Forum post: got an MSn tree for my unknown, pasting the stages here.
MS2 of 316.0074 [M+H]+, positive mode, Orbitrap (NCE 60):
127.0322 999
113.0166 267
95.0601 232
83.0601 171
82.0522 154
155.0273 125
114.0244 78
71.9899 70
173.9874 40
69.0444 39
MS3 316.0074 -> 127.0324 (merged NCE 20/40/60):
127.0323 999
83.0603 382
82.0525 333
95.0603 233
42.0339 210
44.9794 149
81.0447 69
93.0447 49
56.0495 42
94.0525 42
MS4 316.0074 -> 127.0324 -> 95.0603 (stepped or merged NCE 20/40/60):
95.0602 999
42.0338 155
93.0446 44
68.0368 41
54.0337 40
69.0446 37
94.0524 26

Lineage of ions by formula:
C12H12Cl2N3OS+ -(C7H5Cl2NO)-> C5H7N2S+ -(S)-> C5H7N2+
- What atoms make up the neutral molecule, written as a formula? C12H11Cl2N3OS
- Compound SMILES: Cn1ccnc1SCC(=O)Nc1cc(Cl)ccc1Cl
